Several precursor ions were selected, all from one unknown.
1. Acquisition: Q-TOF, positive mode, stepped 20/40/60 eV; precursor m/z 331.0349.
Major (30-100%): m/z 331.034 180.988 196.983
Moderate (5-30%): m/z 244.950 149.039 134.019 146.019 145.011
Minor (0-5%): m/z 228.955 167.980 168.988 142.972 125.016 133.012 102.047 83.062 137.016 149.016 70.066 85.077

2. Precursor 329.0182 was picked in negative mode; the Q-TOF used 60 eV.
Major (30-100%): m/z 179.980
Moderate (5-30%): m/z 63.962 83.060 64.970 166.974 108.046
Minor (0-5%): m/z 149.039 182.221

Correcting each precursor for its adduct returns 330.0276 from 331.0349 as [M+H]+, 330.0255 from 329.0182 as [M-H]-.
Which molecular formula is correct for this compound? C13H15ClN2O2S2
Q: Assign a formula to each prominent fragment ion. from the [M+H]+ precursor, 244.950 C9H6ClO2S2+, 228.955 C9H6ClOS2+, 167.980 C8H5ClS+, 146.019 C9H6S+, 145.011 C9H5S+
Output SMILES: Cc1sc2ccc(Cl)cc2c1S(=O)(=O)NC1CCNC1
